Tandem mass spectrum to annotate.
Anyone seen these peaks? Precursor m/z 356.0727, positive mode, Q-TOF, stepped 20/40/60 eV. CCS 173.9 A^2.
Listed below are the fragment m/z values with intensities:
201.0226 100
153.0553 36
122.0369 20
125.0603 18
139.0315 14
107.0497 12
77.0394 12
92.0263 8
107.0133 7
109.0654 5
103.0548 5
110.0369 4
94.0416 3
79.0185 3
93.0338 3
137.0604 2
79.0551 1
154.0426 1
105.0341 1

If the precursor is [M+H]+, then M = 356.0727 - 1.0073 = 355.0654 Da.
Of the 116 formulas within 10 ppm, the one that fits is C16H18ClNO4S (+2.6 ppm, RDBE 8).
Explained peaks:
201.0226 C8H9O4S+, loss of C8H10ClN
139.0315 C8H8Cl+, loss of C8H11NO4S
125.0603 C7H9O2+, loss of C9H10ClNO2S
109.0654 C7H9O+, loss of C9H10ClNO3S
107.0497 C7H7O+, loss of C9H12ClNO3S
103.0548 C8H7+, loss of C8H12ClNO4S
77.0394 C6H5+, loss of C10H14ClNO4S; phenyl
In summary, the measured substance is COc1ccc(S(=O)(=O)NCCc2ccc(Cl)cc2)c(OC)c1, of composition C16H18ClNO4S.
